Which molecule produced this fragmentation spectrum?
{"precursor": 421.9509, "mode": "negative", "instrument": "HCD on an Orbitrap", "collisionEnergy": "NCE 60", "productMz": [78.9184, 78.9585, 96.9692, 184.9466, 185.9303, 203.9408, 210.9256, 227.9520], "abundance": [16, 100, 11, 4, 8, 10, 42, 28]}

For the [M-H]- case the neutral comes to 421.9509 + 1.0073 = 422.9582 Da.
Allowing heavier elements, C10H11BrN5O7P fits at +0.5 ppm (RDBE 8).
Taking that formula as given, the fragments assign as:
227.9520 C5H3BrN5O-, loss of C5H7O6P
210.9256 C5BrN4O-, loss of C5H10NO6P
96.9692 H2O4P-, loss of C10H8BrN5O3; dihydrogen phosphate
78.9585 O3P-, loss of C10H10BrN5O4; metaphosphate
78.9184 Br-, loss of C10H10N5O7P; bromide
Rough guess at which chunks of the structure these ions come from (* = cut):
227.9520 *n1c(Br)nc2c(=O)nc(N)[nH]c21
210.9256 *c1nc(=O)c2nc(Br)n(*)c2[nH]1
96.9692 *OP(=O)(O)O*
So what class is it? Cyclic purine nucleotides
The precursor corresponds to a C10H11BrN5O7P species with structure Nc1nc(=O)c2nc(Br)n(C3OC4COP(=O)(O)OC4C3O)c2[nH]1.
